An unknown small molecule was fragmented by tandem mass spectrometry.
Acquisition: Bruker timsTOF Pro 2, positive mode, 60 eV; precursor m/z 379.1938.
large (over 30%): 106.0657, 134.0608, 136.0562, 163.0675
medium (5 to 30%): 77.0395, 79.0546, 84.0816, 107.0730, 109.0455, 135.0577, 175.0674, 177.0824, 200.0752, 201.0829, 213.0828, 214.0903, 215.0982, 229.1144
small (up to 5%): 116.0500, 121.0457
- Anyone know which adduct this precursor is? [M+H]+
- Write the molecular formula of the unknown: C22H23FN4O
- Resolved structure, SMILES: Cc1ccc(CC(=O)N2CCCCC2c2ncc(-c3cccc(F)c3)[nH]2)cn1
